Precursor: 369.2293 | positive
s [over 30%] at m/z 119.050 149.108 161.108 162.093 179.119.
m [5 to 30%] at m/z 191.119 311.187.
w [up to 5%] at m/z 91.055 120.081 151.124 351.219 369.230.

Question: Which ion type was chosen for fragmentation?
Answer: [M+H]+
Question: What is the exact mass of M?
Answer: 368.2212
Question: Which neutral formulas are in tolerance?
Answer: C18H29FN4O3 (-0.9 ppm), C21H28N4O2 (+2.2 ppm), C18H34F2O3S (+6.4 ppm), C19H27F3N4 (+8.8 ppm); 41 CHNOPSFCl formulas within 10 ppm
Question: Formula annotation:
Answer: C21H28N4O2
Question: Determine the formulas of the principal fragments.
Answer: 179.119 C10H15N2O+, 162.093 C10H12NO+, 161.108 C10H13N2+, 149.108 C9H13N2+, 119.050 C8H7O+
Question: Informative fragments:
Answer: 91.055 = benzyl/tropylium
Question: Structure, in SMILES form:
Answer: O=C(c1cccc(CN2CCc3c(ncn3C)C23CCOCC3)c1)N(C)C
Question: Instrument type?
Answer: Bruker timsTOF Pro 2
Question: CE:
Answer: 40 eV
Question: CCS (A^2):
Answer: 182.6
